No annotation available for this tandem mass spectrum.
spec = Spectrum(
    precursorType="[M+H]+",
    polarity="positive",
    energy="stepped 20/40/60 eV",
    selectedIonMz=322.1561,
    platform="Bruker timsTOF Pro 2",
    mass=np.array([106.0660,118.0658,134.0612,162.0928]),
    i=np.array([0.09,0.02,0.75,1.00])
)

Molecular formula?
C19H19N3O2
Connectivity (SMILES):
C1(NC(=O)c2ccc3cc[nH]c3c2)CCCOC1c1ccncc1
